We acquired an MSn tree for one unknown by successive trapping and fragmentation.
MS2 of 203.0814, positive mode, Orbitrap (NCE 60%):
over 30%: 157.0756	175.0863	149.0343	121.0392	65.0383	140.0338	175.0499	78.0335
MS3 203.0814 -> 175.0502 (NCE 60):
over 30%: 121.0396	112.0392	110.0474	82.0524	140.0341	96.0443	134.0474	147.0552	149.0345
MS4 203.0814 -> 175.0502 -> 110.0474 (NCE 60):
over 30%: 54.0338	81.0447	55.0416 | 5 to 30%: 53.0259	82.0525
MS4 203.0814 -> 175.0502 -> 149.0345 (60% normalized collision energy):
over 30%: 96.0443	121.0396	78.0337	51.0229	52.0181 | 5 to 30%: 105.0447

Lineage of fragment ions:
C11H11N2O2+ -(C2H4)-> C9H7N2O2+ -(C2H2)-> C7H5N2O2+
1. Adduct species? [M+H]+
2. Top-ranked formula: C11H10N2O2
3. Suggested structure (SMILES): O=C(O)c1ccc2nc(C3CC3)cn2c1
